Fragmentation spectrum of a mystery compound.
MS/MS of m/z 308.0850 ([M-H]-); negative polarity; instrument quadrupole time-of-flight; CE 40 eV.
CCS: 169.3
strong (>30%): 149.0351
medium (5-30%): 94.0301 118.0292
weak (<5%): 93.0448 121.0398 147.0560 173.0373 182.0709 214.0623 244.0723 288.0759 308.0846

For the [M-H]- case the neutral comes to 308.0850 + 1.0073 = 309.0923 Da.
Formula: C14H13F2N3O3, -0.7 ppm, RDBE 9 (one of 48 candidates at 10 ppm).
Annotated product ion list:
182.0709 C11H8N3-, loss of C3H4F2O3
149.0351 C7H5N2O2-, loss of C7H7F2NO
118.0292 C7H4NO-, loss of C7H8F2N2O2
94.0301 C5H4NO-, loss of C9H8F2N2O2
Substructures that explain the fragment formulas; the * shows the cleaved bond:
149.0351 *C(=O)Nc1ccc(C)nc1O
On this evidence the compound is 6-(2,2-difluoroethoxy)-N-(2-hydroxy-6-methylpyridin-3-yl)pyridine-2-carboxamide (C14H13F2N3O3), SMILES Cc1ccc(NC(=O)c2cccc(OCC(F)F)n2)c(O)n1.
